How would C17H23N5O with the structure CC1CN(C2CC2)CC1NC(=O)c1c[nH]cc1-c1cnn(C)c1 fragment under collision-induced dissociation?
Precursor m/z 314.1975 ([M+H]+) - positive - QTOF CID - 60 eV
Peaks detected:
strong (>30%): 174.0668 [C9H8N3O+] 159.0431 [C8H5N3O+] 133.0400 [C7H5N2O+] 119.0609 [C7H7N2+]
medium (5-30%): 147.0563 [C8H7N2O+] 146.0720 [C8H8N3+] 132.0327 131.0480 129.0450 [C8H5N2+] 124.1126 [C8H14N+] 118.0530 [C7H6N2+] 117.0450 [C7H5N2+] 116.0371 [C7H4N2+] 106.0295 [C6H4NO+] 105.0453 [C6H5N2+] 104.0373 [C6H4N2+] 92.0502 [C6H6N+] 82.0651 [C5H8N+] 78.0340 [C5H4N+]
Collision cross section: 177.3
